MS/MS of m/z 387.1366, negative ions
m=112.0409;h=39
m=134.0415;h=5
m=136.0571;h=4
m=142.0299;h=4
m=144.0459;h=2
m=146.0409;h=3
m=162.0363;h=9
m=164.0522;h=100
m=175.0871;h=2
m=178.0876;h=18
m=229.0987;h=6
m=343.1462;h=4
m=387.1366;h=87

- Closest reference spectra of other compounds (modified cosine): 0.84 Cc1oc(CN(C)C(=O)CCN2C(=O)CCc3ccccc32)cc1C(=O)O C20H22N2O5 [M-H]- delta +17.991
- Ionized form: [M-H]-
- What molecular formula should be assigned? C20H21FN2O5
- Precursor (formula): C20H20FN2O5-
- Fragmentation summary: 178.0876 C10H12NO2-; 164.0522 C9H7FNO-; 112.0409 C5H6NO2-
- How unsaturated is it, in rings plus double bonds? 11
- What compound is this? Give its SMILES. Cc1oc(CN(C)C(=O)CCN2C(=O)CCc3cc(F)ccc32)cc1C(=O)O
- MS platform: Bruker timsTOF Pro 2
- Which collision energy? 20/40/60 eV combined
- CCS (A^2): 186.0
